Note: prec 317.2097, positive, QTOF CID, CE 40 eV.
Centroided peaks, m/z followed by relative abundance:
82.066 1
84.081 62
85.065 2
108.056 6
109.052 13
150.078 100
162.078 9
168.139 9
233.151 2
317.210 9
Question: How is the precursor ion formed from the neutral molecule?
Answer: [M+H]+
Question: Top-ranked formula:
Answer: C16H24N6O
Question: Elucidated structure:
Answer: Cc1cc(NC2CCN(C(=O)CC(C)C)CC2)n2ncnc2n1
